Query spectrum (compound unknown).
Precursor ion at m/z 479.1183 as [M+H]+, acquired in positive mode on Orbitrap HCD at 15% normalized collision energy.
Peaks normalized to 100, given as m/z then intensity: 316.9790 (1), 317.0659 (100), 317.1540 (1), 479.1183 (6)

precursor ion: C22H23O12+
fragments: 317.0659 C16H13O7+
formula: C22H22O12
rdbe: 12
np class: Shikimates and Phenylpropanoids > Flavonoids
name: Nepitrin
smiles: COc1c(OC2OC(CO)C(O)C(O)C2O)cc2oc(-c3ccc(O)c(O)c3)cc(=O)c2c1O
